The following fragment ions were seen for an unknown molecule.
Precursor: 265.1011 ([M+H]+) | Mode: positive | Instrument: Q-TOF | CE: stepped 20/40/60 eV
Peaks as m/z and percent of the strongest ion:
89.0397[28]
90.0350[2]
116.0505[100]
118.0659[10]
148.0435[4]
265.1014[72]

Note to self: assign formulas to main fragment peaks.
148.0435 C5H10NO2S+; 118.0659 C8H8N+; 116.0505 C8H6N+; 89.0397 C7H5+
Interpret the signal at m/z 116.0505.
C8H6N+
Deduce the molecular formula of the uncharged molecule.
C13H16N2O2S
Name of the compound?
2-[(1,1-dioxo-1lambda6,4-thiazepan-4-yl)methyl]benzonitrile
Proposed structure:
C(c1ccccc1C#N)N1CCCS(=O)(=O)CC1
